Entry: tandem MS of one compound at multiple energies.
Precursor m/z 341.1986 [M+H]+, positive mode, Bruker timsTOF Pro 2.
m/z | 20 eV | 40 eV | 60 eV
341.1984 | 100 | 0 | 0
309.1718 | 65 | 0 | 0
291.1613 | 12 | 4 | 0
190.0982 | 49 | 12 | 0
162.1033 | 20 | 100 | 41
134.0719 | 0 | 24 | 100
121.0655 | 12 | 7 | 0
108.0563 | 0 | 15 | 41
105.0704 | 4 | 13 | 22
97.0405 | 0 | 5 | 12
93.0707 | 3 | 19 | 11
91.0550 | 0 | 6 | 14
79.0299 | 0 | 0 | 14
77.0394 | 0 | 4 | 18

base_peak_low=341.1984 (C19H25N4O2+); base_peak_high=134.0719 (C7H8N3+)
{"formula": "C19H24N4O2", "smiles": "COCc1ccccc1CNC(=O)C1CCCN(c2ncccn2)C1", "name": "N-{[2-(methoxymethyl)phenyl]methyl}-1-(pyrimidin-2-yl)piperidine-3-carboxamide"}
